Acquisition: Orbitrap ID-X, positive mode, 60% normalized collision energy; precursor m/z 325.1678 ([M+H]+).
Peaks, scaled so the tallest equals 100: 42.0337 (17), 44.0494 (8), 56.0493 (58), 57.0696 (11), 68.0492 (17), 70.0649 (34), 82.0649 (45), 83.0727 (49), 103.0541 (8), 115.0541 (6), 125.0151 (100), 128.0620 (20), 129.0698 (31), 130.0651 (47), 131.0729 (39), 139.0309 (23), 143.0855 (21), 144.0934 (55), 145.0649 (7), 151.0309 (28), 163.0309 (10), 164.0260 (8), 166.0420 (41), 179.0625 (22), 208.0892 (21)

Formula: C17H25ClN2O2
Groups: alcohol; urea; benzene ring; piperidine; aryl chloride
Smiles: CC(C)CNC(=O)N1CCC(C(O)c2ccc(Cl)cc2)CC1
